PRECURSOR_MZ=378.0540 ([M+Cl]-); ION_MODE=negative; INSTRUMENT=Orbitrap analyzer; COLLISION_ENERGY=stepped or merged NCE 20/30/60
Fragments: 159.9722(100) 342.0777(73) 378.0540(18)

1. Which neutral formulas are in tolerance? C14H13N7O2S (-1.6 ppm), C15H19Cl2N3O2 (-2.4 ppm), C10H15F6NO5 (-2.5 ppm); 46 CHNOPSFCl formulas within 5 ppm
2. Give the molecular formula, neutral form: C15H19Cl2N3O2
3. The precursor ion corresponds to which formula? C15H19Cl3N3O2-
4. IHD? 7
5. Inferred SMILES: O=C(Nc1ccc(Cl)c(Cl)c1)NC1CN(C2CCOCC2)C1
6. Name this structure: 1-(3,4-Dichlorophenyl)-3-[1-(oxan-4-yl)azetidin-3-yl]urea
